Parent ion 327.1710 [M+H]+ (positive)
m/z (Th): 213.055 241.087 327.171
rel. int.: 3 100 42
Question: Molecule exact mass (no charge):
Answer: 326.1630
Question: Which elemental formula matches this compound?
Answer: C19H22N2O3
Question: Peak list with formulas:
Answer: 241.087 C15H13O3+; 213.055 C13H9O3+
Question: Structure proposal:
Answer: CCOc1ccccc1Oc1ccccc1C(=O)N1CCC(N)C1
Question: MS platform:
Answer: Bruker timsTOF Pro 2
Question: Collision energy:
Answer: 20 eV
Question: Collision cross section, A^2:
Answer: 175.3
